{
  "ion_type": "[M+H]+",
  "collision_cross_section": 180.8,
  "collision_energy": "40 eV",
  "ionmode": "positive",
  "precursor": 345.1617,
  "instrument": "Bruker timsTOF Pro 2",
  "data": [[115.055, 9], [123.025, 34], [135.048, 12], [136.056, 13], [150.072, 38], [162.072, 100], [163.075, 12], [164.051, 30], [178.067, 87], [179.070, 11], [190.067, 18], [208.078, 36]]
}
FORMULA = C19H21FN2O3
NAME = 5-fluoro-2-(morpholin-4-yl)-N-(2-phenoxyethyl)benzamide
SMILES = O=C(NCCOc1ccccc1)c1cc(F)ccc1N1CCOCC1
